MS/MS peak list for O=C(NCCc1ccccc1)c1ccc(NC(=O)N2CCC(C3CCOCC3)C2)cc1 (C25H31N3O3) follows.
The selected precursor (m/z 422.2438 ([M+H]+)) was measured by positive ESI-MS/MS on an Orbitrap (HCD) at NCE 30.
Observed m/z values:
m=105.070 h=10 (C8H9+), m=146.024 h=100 (C8H4NO2+), m=156.138 h=69 (C9H18NO+), m=182.118 h=12 (C10H16NO2+), m=223.123 h=3 (C15H15N2+), m=267.113 h=78 (C16H15N2O2+), m=301.155 h=69 (C17H21N2O3+), m=422.244 h=10 (C25H32N3O3+)
